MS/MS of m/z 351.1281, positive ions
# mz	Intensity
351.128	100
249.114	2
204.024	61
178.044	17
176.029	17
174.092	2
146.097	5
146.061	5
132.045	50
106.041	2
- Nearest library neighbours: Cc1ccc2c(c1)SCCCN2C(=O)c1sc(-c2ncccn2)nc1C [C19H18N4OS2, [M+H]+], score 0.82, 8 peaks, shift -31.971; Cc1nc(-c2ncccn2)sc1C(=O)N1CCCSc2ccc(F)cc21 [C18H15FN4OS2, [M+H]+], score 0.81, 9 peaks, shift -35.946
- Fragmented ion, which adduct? [M+H]+
- Candidate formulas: C19H18N4OS (+2.0 ppm), C15H24Cl2F4 (+4.9 ppm), C12H21F3O8 (+5.6 ppm); 93 CHNOPSFCl formulas within 10 ppm
- Candidate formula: C19H18N4OS
- Assigned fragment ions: 204.024 C9H6N3OS+; 178.044 C8H8N3S+; 176.029 C8H6N3S+; 146.097 C10H12N+; 146.061 C9H8NO+; 132.045 C8H6NO+
- Tentative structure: Cc1nc(-c2ncccn2)sc1C(=O)N1CCCCc2ccccc21
- Name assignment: 1-[4-methyl-2-(pyrimidin-2-yl)-1,3-thiazole-5-carbonyl]-2,3,4,5-tetrahydro-1H-1-benzazepine
- MS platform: Bruker timsTOF Pro 2
- CE: 40 eV
- Collision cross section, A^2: 179.9
